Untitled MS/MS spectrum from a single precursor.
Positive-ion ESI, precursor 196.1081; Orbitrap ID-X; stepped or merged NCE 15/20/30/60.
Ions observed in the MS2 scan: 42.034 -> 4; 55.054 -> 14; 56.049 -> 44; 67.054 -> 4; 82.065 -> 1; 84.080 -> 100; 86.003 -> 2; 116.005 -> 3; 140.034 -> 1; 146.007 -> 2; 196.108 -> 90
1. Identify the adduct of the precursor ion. [M+H]+
2. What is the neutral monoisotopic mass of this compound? 195.1008
3. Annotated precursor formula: C9H14N3O2+
4. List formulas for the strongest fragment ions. 84.080 C5H10N+, 67.054 C5H7+, 56.049 C3H6N+, 55.054 C4H7+, 42.034 C2H4N+
5. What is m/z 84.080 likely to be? C5H10N+
6. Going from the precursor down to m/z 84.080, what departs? C4H4N2O2
7. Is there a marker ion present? 84.080 = tetrahydropyridinium (piperidine type)
8. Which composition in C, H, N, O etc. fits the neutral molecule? C9H13N3O2
9. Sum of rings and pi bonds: 5
10. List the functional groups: carboxylic acid, secondary amine, piperidine, pyrazole
11. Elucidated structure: O=C(O)c1ccn(C2CCCNC2)n1
